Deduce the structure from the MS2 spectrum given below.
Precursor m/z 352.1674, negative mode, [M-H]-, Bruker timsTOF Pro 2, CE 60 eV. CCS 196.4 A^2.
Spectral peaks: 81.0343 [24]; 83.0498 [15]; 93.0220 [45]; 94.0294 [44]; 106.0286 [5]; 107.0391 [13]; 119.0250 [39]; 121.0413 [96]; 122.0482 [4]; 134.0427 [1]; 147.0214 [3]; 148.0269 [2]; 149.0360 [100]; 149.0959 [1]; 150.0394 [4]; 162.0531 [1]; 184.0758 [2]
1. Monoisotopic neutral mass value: 353.1739
2. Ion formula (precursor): C20H22N3O3-
3. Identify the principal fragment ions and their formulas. 149.0360 C7H5N2O2-; 121.0413 C6H5N2O-; 93.0220 C5H3NO-
4. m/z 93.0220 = C5H3NO-
5. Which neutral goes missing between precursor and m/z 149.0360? C13H17NO
6. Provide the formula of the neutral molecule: C20H23N3O3
7. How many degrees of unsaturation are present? 11
8. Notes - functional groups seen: amide, lactam, benzene ring, pyridine
9. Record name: N-{[2-(benzyloxy)pyridin-4-yl]methyl}-1-methyl-6-oxopiperidine-2-carboxamide
10. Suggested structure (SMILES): CN1C(=O)CCCC1C(=O)NCc1ccnc(OCc2ccccc2)c1
